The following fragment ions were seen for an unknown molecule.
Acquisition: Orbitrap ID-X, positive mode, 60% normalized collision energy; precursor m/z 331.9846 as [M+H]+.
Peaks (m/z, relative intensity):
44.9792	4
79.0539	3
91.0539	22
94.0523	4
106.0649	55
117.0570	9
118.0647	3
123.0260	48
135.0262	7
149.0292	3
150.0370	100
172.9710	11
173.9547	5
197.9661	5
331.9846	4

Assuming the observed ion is [M+H]+, M is 331.9846 - 1.0073 = 330.9773 Da.
Allowing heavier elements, C14H10BrN3S fits at -1.7 ppm (RDBE 11).
Can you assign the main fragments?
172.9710 C5H6BrN2+, loss of C9H5NS
94.0523 C5H6N2+, loss of C9H5BrNS
79.0539 C6H7+, loss of C8H4BrN3S
Annotated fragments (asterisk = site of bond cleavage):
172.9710 *Nc1ccc(Br)cn1
94.0523 *Nc1ccc(*)cn1
79.0539 *c1ccccc1
The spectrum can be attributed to 5-BROMO-N-(4-PHENYL-1,3-THIAZOL-2-YL)PYRIDIN-2-AMINE, C14H10BrN3S, Brc1ccc(Nc2nc(-c3ccccc3)cs2)nc1.
